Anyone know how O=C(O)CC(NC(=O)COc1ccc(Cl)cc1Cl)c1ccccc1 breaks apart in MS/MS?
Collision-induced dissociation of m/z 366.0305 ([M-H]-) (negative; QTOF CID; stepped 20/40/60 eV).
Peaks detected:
m/z | norm. int.
123.996 | 3
124.980 | 6
159.972 | 55
160.956 | 100
164.071 | 4
182.001 | 3
217.978 | 37
366.030 | 61
CCS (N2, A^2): 185.2
